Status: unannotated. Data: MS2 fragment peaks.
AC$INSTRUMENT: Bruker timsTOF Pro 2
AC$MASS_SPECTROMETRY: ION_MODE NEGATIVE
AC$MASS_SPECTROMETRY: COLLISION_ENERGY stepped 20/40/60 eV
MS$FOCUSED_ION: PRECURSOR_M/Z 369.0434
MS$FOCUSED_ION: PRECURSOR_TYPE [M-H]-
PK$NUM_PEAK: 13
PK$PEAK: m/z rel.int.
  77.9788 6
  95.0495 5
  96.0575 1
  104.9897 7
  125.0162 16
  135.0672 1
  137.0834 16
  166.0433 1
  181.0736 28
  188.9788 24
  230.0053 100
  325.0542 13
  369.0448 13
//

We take [M-H]-, so the intact neutral weighs 369.0434 + 1.0073 = 370.0507 Da.
Accurate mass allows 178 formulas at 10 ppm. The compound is C14H15ClN4O4S (+1.1 ppm, 9 rings plus double bonds).
Which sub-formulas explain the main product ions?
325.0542 C13H14ClN4O2S-, loss of carbon dioxide (CO2)
230.0053 C9H9ClNO2S-, loss of C5H5N3O2
188.9788 C7H6ClO2S-, loss of C7H8N4O2
181.0736 C7H9N4O2-, loss of C7H5ClO2S
137.0834 C6H9N4-, loss of C8H5ClO4S
125.0162 C7H6Cl-, loss of C7H8N4O4S
77.9788 CH2O2S-, loss of C13H12ClN4O2
For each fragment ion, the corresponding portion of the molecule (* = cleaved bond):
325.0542 *C1Cn2c(C)nnc2CN1S(=O)(=O)Cc1ccc(Cl)cc1
188.9788 *S(=O)(=O)Cc1ccc(Cl)cc1
181.0736 *N1Cc2nnc(C)n2CC1C(=O)O
137.0834 *C1Cn2c(C)nnc2CN1*
Match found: C14H15ClN4O4S / Cc1nnc2n1CC(C(=O)O)N(S(=O)(=O)Cc1ccc(Cl)cc1)C2
